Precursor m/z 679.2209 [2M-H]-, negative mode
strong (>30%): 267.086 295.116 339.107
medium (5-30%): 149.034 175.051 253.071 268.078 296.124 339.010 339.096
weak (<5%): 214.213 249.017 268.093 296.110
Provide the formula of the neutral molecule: C15H15F3N4O2
Identify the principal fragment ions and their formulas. 339.107 C15H14F3N4O2-; 253.071 C11H8F3N4-; 175.051 C9H7N2O2-
Translate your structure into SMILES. CC(C)c1nc(C=Cc2cc(C(F)(F)F)nn2C)ncc1C(=O)O
Which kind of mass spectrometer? Bruker timsTOF Pro 2
Collision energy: stepped 20/40/60 eV
Collision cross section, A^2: 261.3
